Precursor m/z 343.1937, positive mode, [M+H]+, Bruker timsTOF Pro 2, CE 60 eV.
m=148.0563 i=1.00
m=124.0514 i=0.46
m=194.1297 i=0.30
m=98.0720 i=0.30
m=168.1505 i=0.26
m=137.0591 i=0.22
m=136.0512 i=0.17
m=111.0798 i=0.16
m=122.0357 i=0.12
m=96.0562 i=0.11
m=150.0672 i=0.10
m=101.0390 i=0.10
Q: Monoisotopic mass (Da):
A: 342.1856
Q: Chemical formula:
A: C19H23FN4O
Q: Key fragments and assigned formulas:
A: 194.1297 C10H16N3O+; 168.1505 C9H18N3+; 148.0563 C9H7FN+; 137.0591 C6H7N3O+; 136.0512 C6H6N3O+; 124.0514 C5H6N3O+; 122.0357 C5H4N3O+; 98.0720 C4H8N3+
Q: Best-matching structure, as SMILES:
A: CC(C)CCc1cc(NC(=O)Cc2c[nH]c3ccc(F)cc23)n(C)n1
